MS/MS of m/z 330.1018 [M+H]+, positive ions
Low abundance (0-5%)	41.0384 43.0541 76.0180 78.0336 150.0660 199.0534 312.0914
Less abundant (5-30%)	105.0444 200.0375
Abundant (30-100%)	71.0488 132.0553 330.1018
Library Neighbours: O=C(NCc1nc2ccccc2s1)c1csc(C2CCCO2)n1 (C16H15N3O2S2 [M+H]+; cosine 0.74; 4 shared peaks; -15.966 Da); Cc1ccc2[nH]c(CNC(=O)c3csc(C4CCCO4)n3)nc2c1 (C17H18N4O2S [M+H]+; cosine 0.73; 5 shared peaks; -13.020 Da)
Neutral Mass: 329.0946
Candidate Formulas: C15H15N5O2S (-0.4 ppm), C13H17FN3O4P (+1.4 ppm), C10H18F2N3O5P (-2.1 ppm), C14H19NO6S (+3.7 ppm), C10H19NO11 (-3.9 ppm); 31 CHNOPSFCl formulas within 5 ppm
Formula: C15H15N5O2S
Smiles: C1CCOC1c1nc(C(=O)NCc2nc3ncccc3[nH]2)cs1
Name: N-({3H-imidazo[4,5-b]pyridin-2-yl}methyl)-2-(oxolan-2-yl)-1,3-thiazole-4-carboxamide
Instrument: Orbitrap ID-X, MSn scans merged into one pseudo-MS2
Collision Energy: stepped or merged NCE 15/20/40/60
